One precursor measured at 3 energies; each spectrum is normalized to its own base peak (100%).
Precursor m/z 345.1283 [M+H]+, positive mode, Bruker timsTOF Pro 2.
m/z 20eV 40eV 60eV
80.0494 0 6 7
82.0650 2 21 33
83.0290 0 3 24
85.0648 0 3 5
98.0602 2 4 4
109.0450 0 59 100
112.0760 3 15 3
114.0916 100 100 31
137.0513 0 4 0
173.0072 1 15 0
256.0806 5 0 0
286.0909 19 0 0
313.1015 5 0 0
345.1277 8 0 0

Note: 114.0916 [C6H12NO+] is the top peak at low CE, replaced by 109.0450 [C7H6F+] once the energy is high.
FORMULA	C15H21FN2O4S
SMILES	CNC(=O)C1(COC)CCCN1S(=O)(=O)c1ccc(F)cc1C
NAME	1-(4-fluoro-2-methylbenzenesulfonyl)-2-(methoxymethyl)-N-methylpyrrolidine-2-carboxamide
